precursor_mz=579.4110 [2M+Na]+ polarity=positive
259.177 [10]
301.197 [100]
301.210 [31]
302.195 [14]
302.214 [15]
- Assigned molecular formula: C15H26N4O
- Ion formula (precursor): C30H52N8NaO2+
- Substructures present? amide
- Any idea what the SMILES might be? c1[nH]nnc1CCCCC(=O)N(C)C1CCC(C)CC1
- Which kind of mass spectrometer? Bruker timsTOF Pro 2
- Energy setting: 60 eV
- CCS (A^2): 260.4
